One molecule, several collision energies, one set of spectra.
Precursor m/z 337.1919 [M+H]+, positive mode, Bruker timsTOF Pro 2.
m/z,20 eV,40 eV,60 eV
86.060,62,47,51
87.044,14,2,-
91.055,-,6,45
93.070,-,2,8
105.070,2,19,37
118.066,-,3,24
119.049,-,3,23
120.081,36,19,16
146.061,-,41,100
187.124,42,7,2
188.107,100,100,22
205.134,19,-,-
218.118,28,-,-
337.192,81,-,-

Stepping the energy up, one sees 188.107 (C12H14NO+) lose its lead to 146.061 (C9H8NO+).
Q: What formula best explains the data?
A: C21H24N2O2
Q: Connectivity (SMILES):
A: C(CCNC(=O)CCc1ccccc1)C(=O)N1Cc2ccccc2C1
